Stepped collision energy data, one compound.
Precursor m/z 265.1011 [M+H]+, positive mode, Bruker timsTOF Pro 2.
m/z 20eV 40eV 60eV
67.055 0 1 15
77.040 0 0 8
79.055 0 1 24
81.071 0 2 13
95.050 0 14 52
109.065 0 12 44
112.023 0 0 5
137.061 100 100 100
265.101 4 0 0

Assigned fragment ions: 137.061 C8H9O2+; 109.065 C7H9O+; 95.050 C6H7O+; 81.071 C6H9+; 79.055 C6H7+; 67.055 C5H7+
Assigned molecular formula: C13H16N2O2S
Any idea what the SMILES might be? Cc1csc(CNC(=O)c2c(C)oc(C)c2C)n1
